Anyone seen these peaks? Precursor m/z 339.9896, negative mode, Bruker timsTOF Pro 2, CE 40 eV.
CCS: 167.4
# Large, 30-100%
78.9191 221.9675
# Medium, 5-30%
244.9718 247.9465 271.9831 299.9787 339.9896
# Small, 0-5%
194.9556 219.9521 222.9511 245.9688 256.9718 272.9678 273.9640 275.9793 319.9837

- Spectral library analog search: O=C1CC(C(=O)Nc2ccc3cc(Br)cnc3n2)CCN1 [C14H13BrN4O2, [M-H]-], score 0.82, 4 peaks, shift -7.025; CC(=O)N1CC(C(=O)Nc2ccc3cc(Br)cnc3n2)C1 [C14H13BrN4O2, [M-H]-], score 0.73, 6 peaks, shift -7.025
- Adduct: [M-H]-
- What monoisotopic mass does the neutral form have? 340.9975
- Molecular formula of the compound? C13H10BrF2N3O
- Which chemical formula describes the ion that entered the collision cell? C13H9BrF2N3O-
- Assign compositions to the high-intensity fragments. 271.9831 C12H7BrN3-; 221.9675 C8H5BrN3-; 78.9191 Br-
- Functional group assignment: amide, pyridine, aryl bromide
- Top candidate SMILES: O=C(Nc1ccc2cc(Br)cnc2n1)C1CC1C(F)F
- Molecule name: (1S,2S)-N-(6-bromo-1,8-naphthyridin-2-yl)-2-(difluoromethyl)cyclopropane-1-carboxamide
